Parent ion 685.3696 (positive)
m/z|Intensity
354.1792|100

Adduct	[2M+Na]+
Formula	C18H25N3O3
Instrument	Bruker timsTOF Pro 2
Collision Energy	20 eV
Ccs	251.1
